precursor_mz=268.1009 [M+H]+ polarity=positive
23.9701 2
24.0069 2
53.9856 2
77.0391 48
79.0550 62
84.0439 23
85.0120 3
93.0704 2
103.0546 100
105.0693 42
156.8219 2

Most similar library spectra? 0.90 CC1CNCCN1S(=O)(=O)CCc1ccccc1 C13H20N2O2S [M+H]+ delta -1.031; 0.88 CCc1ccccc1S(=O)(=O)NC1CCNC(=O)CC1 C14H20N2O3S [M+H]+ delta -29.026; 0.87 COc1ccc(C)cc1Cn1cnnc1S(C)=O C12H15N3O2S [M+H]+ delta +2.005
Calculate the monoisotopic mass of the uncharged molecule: 267.0929
MolecularFormula: C13H17NO3S
Deduce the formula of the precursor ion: C13H18NO3S+
Determine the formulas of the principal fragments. 105.0693 C8H9+; 103.0546 C8H7+; 84.0439 C4H6NO+; 79.0550 C6H7+; 77.0391 C6H5+
Product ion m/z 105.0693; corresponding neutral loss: C5H9NO3S
Moieties: amide; sulfone; benzene ring
What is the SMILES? O=C(NCCc1ccccc1)C1CCS(=O)(=O)C1
Instrument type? Bruker timsTOF Pro 2
Collision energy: 60 eV
